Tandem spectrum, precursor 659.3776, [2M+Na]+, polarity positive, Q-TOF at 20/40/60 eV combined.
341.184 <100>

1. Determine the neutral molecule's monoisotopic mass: 318.1943
2. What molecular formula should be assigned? C18H26N2O3
3. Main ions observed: 341.184 C18H26N2NaO3+
